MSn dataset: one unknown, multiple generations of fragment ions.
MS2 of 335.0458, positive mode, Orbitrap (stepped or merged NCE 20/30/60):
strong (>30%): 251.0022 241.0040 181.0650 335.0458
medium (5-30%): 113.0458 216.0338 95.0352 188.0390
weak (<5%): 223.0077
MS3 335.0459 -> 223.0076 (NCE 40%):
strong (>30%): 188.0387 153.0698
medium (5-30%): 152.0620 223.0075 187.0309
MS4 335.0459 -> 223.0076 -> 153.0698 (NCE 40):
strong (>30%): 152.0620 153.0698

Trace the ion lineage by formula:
C15H13Cl2N4O+ -(C3H4N4O)-> C12H9Cl2+
adduct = [M+H]+
formula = C15H12Cl2N4O
smiles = Clc1ccc(C2CC(c3ccco3)n3ncnc3N2)cc1Cl
